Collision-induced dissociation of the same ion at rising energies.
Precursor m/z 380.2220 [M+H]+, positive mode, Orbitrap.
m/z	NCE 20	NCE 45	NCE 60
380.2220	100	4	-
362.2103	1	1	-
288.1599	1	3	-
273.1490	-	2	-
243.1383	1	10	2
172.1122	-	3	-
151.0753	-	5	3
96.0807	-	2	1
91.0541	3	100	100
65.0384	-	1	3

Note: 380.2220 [C24H30NO3+] is the top peak at low CE, replaced by 91.0541 [C7H7+] once the energy is high.
- Predicted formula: C24H29NO3
- How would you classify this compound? Organoheterocyclic compounds > Piperidines > Benzylpiperidines
- Molecule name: donepezil
- Elucidated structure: COc1cc2c(cc1OC)C(=O)C(CC1CCN(Cc3ccccc3)CC1)C2
